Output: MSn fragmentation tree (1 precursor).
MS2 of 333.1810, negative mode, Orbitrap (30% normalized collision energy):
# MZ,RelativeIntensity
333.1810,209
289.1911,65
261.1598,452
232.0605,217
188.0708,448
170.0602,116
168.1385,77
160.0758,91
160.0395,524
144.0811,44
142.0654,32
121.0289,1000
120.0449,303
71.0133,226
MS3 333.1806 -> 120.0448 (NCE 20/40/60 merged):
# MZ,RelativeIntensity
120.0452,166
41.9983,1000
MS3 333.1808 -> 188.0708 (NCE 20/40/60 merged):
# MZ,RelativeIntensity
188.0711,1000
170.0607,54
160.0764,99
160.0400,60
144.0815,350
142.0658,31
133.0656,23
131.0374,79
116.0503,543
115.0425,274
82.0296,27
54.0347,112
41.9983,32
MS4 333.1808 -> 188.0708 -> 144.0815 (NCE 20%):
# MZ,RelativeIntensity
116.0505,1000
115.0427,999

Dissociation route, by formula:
C18H25N2O4- -(C11H19NO3)-> C7H6NO-
C18H25N2O4- -(C7H15NO2)-> C11H10NO2- -(CO2)-> C10H10N-
adduct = [M-H]-
formula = C18H26N2O4
smiles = CCCN(CCC)C(=O)C(CCC(=O)O)NC(=O)c1ccccc1
name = proglumide
